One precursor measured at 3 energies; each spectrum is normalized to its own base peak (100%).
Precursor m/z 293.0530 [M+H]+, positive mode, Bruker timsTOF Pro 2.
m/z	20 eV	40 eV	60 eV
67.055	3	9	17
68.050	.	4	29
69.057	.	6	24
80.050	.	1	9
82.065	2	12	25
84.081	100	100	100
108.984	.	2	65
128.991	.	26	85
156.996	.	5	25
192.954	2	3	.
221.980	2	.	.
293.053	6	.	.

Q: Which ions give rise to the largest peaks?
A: 128.991 C6H3ClF+; 108.984 C6H2Cl+; 84.081 C5H10N+; 82.065 C5H8N+; 69.057 C4H7N+; 68.050 C4H6N+; 67.055 C5H7+
Q: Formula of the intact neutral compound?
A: C11H14ClFN2O2S
Q: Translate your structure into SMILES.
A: Clc1ccc(F)cc1S(=O)(=O)NC(CN)C1CC1
